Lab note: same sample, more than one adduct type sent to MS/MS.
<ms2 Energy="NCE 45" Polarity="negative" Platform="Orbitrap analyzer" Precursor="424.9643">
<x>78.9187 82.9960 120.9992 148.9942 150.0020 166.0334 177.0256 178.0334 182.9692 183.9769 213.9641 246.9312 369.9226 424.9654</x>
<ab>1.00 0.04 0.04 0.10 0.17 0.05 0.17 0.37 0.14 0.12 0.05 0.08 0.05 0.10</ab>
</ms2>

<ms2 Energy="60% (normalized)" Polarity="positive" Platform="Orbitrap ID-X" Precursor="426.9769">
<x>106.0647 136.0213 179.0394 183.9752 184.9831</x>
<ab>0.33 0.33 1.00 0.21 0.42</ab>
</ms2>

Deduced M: 425.9716 from 424.9643 as [M-H]-, 425.9696 from 426.9769 as [M+H]+.
Which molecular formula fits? C16H15BrN2O3S2
Which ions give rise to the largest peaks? from the [M-H]- precursor, 182.9692 C6H3N2OS2-, 178.0334 C9H8NOS-, 177.0256 C9H7NOS-, 150.0020 C7H4NOS-, 78.9187 Br-
What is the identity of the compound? N-(2-bromo-4-methylphenyl)-4-(3-ethyl-1,2-oxazol-5-yl)thiophene-2-sulfonamide
SMILES: CCc1cc(-c2csc(S(=O)(=O)Nc3ccc(C)cc3Br)c2)on1
